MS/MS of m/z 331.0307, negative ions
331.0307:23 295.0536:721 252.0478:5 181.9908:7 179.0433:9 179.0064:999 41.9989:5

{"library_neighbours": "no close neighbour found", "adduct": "[M+Cl]-", "neutral_mass": "296.0620", "formula": "C10H11F3N2O5", "smiles": "O=c1[nH]c(=O)n(C2CC(O)C(CO)O2)cc1C(F)(F)F", "name": "Trifluridine", "instrument": "Orbitrap ID-X", "collision_energy": "NCE 15"}
